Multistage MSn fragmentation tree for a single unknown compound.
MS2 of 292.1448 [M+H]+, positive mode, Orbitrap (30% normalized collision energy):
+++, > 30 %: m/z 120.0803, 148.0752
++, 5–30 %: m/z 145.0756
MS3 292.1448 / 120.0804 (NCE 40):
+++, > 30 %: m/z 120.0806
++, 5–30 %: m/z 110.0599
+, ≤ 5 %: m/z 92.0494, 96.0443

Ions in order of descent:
C18H18N3O+, minus C10H8N2O gives C8H10N+
formula	C18H17N3O
smiles	O=C(CCCc1ccccn1)Nc1cnc2ccccc2c1
name	4-(pyridin-2-yl)-N-(quinolin-3-yl)butanamide
